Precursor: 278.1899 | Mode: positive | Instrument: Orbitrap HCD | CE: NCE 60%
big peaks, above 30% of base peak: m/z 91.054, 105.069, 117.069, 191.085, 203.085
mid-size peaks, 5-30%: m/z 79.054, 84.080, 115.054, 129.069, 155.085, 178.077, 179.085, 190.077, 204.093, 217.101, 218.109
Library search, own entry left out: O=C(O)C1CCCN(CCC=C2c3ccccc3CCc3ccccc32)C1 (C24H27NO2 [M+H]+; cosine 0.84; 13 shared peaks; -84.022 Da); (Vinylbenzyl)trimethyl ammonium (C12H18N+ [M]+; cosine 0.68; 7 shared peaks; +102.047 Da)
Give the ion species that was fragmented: [M+H]+
What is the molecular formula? C20H23N
Major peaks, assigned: 117.069 C9H9+, 105.069 C8H9+, 91.054 C7H7+
Which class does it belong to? Benzenoids > Dibenzocycloheptenes
Can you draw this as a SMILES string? CN(C)CCC=C1c2ccccc2CCc2ccccc21
Proposed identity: amitriptyline
